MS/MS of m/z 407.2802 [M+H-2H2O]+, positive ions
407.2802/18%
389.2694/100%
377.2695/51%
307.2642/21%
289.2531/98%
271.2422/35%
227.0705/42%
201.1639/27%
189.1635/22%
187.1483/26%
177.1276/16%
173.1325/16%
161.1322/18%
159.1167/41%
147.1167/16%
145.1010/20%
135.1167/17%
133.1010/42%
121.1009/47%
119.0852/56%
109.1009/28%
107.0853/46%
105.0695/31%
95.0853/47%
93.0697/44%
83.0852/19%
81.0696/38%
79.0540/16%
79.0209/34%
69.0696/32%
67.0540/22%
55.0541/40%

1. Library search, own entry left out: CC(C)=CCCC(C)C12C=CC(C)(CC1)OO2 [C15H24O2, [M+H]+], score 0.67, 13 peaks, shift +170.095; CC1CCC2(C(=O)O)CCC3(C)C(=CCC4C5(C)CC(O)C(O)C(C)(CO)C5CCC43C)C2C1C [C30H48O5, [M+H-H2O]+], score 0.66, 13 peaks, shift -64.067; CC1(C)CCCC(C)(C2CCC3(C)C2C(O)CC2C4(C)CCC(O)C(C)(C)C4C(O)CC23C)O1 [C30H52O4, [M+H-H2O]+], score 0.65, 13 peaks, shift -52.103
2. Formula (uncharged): C24H42O7
3. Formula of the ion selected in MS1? C24H39O5+
4. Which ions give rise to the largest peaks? 389.2694 C24H37O4+, 377.2695 C23H37O4+, 289.2531 C20H33O+, 121.1009 C9H13+, 119.0852 C9H11+, 107.0853 C8H11+, 95.0853 C7H11+, 93.0697 C7H9+
5. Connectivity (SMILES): CC(CCOC(=O)CCC(=O)O)CCC1(C)C(C)CCC2(C)C1CC(O)C(O)C2(C)O
6. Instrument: Orbitrap ID-X
7. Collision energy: NCE 20/30/60 merged
